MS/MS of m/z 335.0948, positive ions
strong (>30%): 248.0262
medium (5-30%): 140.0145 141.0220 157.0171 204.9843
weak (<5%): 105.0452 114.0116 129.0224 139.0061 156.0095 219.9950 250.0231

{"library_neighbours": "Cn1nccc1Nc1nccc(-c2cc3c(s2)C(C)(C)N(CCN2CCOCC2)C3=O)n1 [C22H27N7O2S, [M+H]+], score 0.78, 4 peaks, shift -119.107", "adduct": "[M+H]+", "formula": "C12H19ClN4O3S", "precursor_ion": "C12H20ClN4O3S+", "rdbe": "5", "groups": "amide, sulfonamide, pyridine, aryl chloride", "smiles": "CCCNC(=O)CNS(=O)(=O)c1cnc(NCC)c(Cl)c1", "instrument": "Bruker timsTOF Pro 2", "collision_energy": "40 eV", "ccs": "181.5"}
